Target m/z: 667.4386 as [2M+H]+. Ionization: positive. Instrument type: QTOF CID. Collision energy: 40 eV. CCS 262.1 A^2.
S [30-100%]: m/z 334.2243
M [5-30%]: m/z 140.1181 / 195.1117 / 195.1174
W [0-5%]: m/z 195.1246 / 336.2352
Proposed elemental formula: C17H27N5O2
Compound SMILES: CC(C)(C)c1cc(NC(=O)CCCc2nc(C(C)(C)C)no2)[nH]n1
